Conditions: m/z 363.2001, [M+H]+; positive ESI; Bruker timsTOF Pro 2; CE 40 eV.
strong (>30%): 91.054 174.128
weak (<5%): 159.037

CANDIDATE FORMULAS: C10H27FN6O7 (+0.8 ppm), C19H24F2N4O (+2.8 ppm), C21H30O3S (+3.5 ppm), C18H26N4O4 (-7.1 ppm); 44 CHNOPSFCl formulas within 10 ppm
FORMULA: C19H24F2N4O
FRAGMENTS: 174.128 C12H16N+, 91.054 C7H7+
SMILES: CN(C(=O)c1ccnn1CC(F)F)C1CCN(Cc2ccccc2)CC1
